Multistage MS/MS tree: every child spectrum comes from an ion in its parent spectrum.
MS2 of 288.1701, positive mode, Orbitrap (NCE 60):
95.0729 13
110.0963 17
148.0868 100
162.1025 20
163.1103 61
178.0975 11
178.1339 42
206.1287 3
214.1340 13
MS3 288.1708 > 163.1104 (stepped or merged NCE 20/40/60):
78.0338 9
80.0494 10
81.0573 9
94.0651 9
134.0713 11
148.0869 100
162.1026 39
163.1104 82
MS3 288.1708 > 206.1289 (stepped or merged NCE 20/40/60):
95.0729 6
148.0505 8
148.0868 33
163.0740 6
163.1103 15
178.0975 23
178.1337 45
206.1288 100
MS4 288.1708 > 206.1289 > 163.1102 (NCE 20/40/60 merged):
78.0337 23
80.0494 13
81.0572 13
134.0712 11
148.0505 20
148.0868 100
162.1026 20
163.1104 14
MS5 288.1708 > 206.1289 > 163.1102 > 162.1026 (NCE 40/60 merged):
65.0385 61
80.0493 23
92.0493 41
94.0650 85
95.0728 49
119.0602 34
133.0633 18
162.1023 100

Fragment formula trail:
C16H22N3O2+ -(C7H9O2)-> C9H13N3+
C16H22N3O2+ -(C5H6O)-> C11H16N3O+ -(C2H3O)-> C9H13N3+ -(H)-> C9H12N3+
{"adduct": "[M+H]+", "formula": "C16H21N3O2", "smiles": "CC(C)(C)c1ccnc(N2CCOC(c3ccco3)C2)n1"}
